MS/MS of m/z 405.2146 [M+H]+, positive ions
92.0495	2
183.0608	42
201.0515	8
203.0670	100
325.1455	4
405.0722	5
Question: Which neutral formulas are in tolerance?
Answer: C23H27F3N2O (-0.6 ppm), C18H33N2O6P (-0.7 ppm), C26H26F2N2 (+2.3 ppm), C14H30F2N4O7 (-2.3 ppm); 45 CHNOPSFCl formulas within 5 ppm
Question: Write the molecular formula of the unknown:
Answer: C26H26F2N2
Question: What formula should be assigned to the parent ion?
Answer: C26H27F2N2+
Question: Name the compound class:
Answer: Diphenylmethanes
Question: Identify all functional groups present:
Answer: tertiary amine, benzene ring, piperazine, aryl fluoride
Question: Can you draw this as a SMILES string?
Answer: Fc1ccc(C(c2ccc(F)cc2)N2CCN(CC=Cc3ccccc3)CC2)cc1
Question: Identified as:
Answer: flunarizine
Question: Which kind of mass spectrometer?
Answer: Orbitrap ID-X
Question: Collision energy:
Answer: NCE 20/30/60 merged
